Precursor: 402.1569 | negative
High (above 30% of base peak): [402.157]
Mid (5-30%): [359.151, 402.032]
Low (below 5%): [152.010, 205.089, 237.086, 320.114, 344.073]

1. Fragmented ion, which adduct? [M-H]-
2. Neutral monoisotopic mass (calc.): 403.1644
3. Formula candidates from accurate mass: C18H26FNO8 (-0.2 ppm), C22H21N5O3 (-0.7 ppm), C12H27F2N7O2S2 (+1.5 ppm), C12H27FN5O7P (+2.4 ppm), C17H24F3N5OS (-3.0 ppm); 54 CHNOPSFCl formulas within 5 ppm
4. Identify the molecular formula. C22H21N5O3
5. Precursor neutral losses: CHNO (isocyanic acid) to 359.151
6. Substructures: amide; tertiary amine; benzene ring; piperazine; pyrimidine
7. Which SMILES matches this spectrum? Nc1c(C(=O)N2CCN(C3c4ccccc4-c4ccccc43)CC2)[nH]c(=O)[nH]c1=O
8. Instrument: Orbitrap ID-X
9. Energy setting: NCE 20%
